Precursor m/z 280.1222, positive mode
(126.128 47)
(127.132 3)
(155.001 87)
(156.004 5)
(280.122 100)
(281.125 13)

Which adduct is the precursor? [M+H]+. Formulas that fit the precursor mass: C10H19FN3O3P (+0.4 ppm), C12H23ClNO2P (-2.0 ppm), C7H17F4N5S (+3.0 ppm), C14H18ClN3O (+3.9 ppm), C9H15F6N3 (-7.5 ppm); 21 CHNOPSFCl formulas within 10 ppm. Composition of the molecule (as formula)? C14H18ClN3O. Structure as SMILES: O=C(Nc1cncc(Cl)c1)N1CCC2(CCCC2)C1. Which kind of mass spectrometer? Bruker timsTOF Pro 2. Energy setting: 20 eV. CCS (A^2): 172.7.
